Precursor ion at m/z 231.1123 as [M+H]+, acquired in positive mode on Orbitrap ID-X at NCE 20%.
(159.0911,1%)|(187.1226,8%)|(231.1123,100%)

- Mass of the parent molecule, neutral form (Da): 230.1055
- MolecularFormula: C13H14N2O2
- Can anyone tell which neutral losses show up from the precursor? CO2 (carbon dioxide) to 187.1226
- Present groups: carboxylic acid; benzene ring; pyrazole
- Suggested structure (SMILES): CCc1c(C(=O)O)cnn1-c1ccc(C)cc1
